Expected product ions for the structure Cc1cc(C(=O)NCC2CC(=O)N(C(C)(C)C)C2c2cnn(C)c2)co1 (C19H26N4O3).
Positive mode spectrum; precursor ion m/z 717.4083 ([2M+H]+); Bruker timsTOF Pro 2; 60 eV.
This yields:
(109.0276,5) C6H5O2+; (133.0767,3) C8H9N2+; (161.0713,10) C9H9N2O+; (166.0984,38) C8H12N3O+; (178.0980,100) C9H12N3O+; (222.1618,13) C12H20N3O+; (234.1614,16) C13H20N3O+
